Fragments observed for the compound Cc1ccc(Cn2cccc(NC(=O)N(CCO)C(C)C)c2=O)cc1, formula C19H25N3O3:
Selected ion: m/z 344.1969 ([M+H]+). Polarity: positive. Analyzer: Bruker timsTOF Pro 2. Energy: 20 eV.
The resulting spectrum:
mz = [104.107, 105.070, 215.119, 241.098, 344.197];
I = [999, 487, 124, 697, 27];
annotation = ["C5H14NO+", "C8H9+", "C13H15N2O+", "C14H13N2O2+", "C19H26N3O3+"]
CCS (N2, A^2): 187.7
